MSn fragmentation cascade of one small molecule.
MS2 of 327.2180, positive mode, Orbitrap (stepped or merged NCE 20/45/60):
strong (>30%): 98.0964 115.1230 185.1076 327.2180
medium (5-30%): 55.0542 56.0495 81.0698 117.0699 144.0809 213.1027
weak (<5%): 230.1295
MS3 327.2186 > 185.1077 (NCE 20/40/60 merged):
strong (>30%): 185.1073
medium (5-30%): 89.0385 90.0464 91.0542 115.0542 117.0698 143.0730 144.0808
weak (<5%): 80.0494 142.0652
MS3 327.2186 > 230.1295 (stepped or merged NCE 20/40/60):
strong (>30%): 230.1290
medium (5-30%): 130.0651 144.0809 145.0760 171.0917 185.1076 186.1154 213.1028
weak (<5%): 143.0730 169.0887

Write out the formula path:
C19H27N4O+ -(C7H14N2O)-> C12H13N2+
C19H27N4O+ -(C6H11N)-> C13H16N3O+
{"adduct": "[M+H]+", "formula": "C19H26N4O", "smiles": "NCC1CC(C)N(C(=O)Cc2ccc(-n3nc(C)cc3C)cc2)C1"}
